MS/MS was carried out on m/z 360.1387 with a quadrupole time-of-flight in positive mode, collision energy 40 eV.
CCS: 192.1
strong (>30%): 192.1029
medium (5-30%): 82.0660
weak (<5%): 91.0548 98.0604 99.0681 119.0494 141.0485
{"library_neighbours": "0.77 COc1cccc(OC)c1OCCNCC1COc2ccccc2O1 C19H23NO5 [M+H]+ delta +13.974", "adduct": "[M+H]+", "candidate_formulas": "C12H20F3N3O6 (+2.8 ppm), C18H21N3O3S (+3.0 ppm), C18H24ClF2NS (+7.8 ppm); 78 CHNOPSFCl formulas within 10 ppm", "formula": "C18H21N3O3S", "precursor_ion": "C18H22N3O3S+", "groups": "amide, alcohol, tertiary amine, benzene ring, pyrrolidine, thiazole", "smiles": "O=C(CN1CC(O)C(Oc2ccccc2)C1)Nc1nc2c(s1)CCC2"}
